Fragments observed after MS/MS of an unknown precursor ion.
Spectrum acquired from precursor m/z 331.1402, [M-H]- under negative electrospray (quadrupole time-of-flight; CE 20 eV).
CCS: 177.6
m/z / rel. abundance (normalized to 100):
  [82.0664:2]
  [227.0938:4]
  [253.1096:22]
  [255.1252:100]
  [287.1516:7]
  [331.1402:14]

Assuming [M-H]-, subtracting the adduct gives 331.1402 + 1.0073 = 332.1475 Da for the neutral.
We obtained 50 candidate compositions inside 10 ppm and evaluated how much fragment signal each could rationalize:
C10H21N8O3P +0.2 ppm, 100%
C16H20N4O4 -2.9 ppm, 100%
C12H16N10O2 +5.1 ppm, 100%
C16H20N4O4 or C12H16N10O2? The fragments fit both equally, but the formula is C16H20N4O4 (-2.9 ppm, RDBE 9).
What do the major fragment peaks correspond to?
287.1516 C15H19N4O2-, loss of carbon dioxide (CO2)
255.1252 C14H15N4O-, loss of C2H4O3
253.1096 C14H13N4O-, loss of C2H6O3
227.0938 C12H11N4O-, loss of C4H8O3
These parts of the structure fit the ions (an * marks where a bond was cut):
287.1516 *C1(COC)CCCN1C(=O)c1cnc2c(c1)c(C)nn2C
255.1252 *CC1(*)CCCN1C(=O)c1cnc2c(c1)c(C)nn2C
253.1096 *CC1(*)CCCN1C(=O)c1cnc2c(c1)c(C)nn2C
227.0938 *CCCN(*)C(=O)c1cnc2c(c1)c(C)nn2C
The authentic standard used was 1-{1,3-dimethyl-1H-pyrazolo[3,4-b]pyridine-5-carbonyl}-2-(methoxymethyl)pyrrolidine-2-carboxylic acid, C16H20N4O4, SMILES COCC1(C(=O)O)CCCN1C(=O)c1cnc2c(c1)c(C)nn2C.
